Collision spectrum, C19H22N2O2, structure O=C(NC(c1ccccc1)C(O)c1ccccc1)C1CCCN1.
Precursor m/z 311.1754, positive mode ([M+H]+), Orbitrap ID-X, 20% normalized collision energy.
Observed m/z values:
293.165 17 C19H21N2O+
224.107 44 C15H14NO+
197.096 3 C14H13O+
196.112 100 C14H14N+
115.086 3 C5H11N2O+
70.065 70 C4H8N+
